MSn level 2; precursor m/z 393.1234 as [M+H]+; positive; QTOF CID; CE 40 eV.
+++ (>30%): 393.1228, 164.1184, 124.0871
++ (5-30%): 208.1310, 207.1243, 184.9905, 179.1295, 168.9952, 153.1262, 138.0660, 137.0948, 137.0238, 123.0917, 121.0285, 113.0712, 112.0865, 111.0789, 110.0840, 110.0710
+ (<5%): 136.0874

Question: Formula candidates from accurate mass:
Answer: C17H26ClFN2OS2 (+0.5 ppm), C23H18F2N2S (+0.6 ppm), C17H20N4O5S (+1.7 ppm), C16H23F2N2O3PS (+6.7 ppm); 162 CHNOPSFCl formulas within 10 ppm
Question: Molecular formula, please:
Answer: C17H20N4O5S
Question: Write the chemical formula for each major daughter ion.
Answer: 164.1184 C9H14N3+; 124.0871 C6H10N3+; 121.0285 C7H5O2+
Question: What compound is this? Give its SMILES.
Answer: n1(C)nc(C)cc1N1CCCC(NS(=O)(=O)c2ccc3c(c2)OCO3)C1=O
